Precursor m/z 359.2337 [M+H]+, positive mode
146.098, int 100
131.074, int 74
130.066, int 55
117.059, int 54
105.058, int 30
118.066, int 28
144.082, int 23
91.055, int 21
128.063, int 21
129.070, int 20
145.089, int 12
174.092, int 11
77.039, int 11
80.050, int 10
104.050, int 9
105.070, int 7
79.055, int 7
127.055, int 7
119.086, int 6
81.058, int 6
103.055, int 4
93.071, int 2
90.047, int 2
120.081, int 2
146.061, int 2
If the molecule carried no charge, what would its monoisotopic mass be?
358.2256
Molecular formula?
C21H30N2O3
Composition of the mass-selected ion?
C21H31N2O3+
Anyone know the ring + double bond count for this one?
8
Structure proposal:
CCOC1CC(NC(=O)c2cc(C3CC3)[nH]c2C2CC2)C12CCOCC2
Chemical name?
2,5-dicyclopropyl-N-[(1R,3R)-3-ethoxy-7-oxaspiro[3.5]nonan-1-yl]-1H-pyrrole-3-carboxamide
Instrument:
Bruker timsTOF Pro 2
Energy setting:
60 eV
Collision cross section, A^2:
193.5
